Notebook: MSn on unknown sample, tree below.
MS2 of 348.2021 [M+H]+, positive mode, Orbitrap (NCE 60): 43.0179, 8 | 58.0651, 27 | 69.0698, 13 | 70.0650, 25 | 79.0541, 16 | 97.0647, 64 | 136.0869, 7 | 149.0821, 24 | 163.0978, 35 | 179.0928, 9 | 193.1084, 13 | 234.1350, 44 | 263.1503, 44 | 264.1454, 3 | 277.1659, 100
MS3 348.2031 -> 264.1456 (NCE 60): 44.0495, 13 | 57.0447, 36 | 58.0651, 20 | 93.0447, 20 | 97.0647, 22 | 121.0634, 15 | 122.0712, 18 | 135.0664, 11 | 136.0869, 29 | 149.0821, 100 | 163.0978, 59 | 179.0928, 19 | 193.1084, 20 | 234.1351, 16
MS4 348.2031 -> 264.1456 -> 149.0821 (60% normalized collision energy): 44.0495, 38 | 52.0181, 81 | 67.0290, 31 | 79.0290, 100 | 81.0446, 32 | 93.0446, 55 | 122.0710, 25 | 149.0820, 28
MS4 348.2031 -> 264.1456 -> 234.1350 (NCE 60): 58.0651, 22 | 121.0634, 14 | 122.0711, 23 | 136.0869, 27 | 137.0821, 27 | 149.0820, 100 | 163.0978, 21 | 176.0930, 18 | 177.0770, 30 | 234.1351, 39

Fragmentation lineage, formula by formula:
C17H26N5O3+ -(C5H8O)-> C12H18N5O2+ -(C5H9NO2)-> C7H9N4+
C17H26N5O3+ -(C5H8O)-> C12H18N5O2+ -(CH2O)-> C11H16N5O+
1. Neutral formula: C17H25N5O3
2. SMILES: CN1CCN(c2cc(N3CCOC4(CCCOC4)C3)ncn2)CC1=O
3. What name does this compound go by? 4-(6-{1,8-dioxa-4-azaspiro[5.5]undecan-4-yl}pyrimidin-4-yl)-1-methylpiperazin-2-one
